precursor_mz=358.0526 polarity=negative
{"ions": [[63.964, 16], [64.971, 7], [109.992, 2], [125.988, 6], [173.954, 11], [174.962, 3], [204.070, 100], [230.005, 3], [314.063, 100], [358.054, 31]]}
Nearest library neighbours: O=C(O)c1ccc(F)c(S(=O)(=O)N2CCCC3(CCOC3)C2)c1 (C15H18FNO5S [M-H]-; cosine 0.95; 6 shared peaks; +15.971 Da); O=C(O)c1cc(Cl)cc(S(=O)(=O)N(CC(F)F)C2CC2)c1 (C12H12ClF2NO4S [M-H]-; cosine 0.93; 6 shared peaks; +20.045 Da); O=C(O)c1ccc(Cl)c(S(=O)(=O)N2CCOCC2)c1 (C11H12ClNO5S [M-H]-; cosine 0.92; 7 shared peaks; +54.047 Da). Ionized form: [M-H]-. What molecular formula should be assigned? C15H18ClNO5S. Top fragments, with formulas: 314.063 C14H17ClNO3S-; 204.070 C8H14NO3S-; 63.964 O2S-. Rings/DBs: 7. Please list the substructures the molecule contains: carboxylic acid; sulfonamide; benzene ring; aryl chloride. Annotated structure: O=C(O)c1cc(Cl)cc(S(=O)(=O)N(CC2CCOC2)C2CC2)c1. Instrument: Bruker timsTOF Pro 2. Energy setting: stepped 20/40/60 eV. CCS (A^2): 181.8.
